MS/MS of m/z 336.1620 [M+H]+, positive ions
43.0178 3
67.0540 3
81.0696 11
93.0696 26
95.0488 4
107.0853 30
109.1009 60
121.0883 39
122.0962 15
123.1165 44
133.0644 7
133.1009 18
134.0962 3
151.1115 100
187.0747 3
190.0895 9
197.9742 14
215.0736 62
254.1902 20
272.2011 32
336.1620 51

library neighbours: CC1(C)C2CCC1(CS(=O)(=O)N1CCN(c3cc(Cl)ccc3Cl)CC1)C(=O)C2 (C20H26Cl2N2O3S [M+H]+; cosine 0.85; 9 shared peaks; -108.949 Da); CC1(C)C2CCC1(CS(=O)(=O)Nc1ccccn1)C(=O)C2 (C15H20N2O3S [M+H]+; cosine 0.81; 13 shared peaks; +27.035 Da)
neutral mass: 335.1555
formula: C18H25NO3S
smiles: Cc1ccc(NS(=O)(=O)CC23CCC(CC2=O)C3(C)C)cc1C
instrument: Orbitrap ID-X
collision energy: 30% (normalized)
